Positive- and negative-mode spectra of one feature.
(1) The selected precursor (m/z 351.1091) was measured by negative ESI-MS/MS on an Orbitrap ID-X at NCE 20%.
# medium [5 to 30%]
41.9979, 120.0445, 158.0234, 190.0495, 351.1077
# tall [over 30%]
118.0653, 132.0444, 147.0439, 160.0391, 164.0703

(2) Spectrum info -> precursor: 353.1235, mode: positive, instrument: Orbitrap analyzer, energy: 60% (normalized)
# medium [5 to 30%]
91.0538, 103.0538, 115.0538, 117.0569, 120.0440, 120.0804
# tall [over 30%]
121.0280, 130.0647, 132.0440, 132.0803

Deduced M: 352.1164 from 351.1091 as [M-H]-, 352.1162 from 353.1235 as [M+H]+.
- Write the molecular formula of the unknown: C18H16N4O4
- Label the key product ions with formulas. from the [M-H]- precursor, 118.0653 C8H8N-; 41.9979 CNO-
- Compound: (2S)-2-[[2-(4-oxo-1,2,3-benzotriazin-3-yl)acetyl]amino]-3-phenylpropanoic acid
- Inferred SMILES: O=C(Cn1nnc2ccccc2c1=O)NC(Cc1ccccc1)C(=O)O
